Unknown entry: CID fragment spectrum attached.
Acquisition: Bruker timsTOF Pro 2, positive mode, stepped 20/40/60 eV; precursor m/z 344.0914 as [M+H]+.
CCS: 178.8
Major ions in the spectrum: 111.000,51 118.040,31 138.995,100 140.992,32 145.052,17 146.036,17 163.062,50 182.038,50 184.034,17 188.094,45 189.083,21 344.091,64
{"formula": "C16H14ClN5O2", "smiles": "Clc1ccc(C(=O)NCCNC(=O)c2nccn3ccnc23)cc1"}
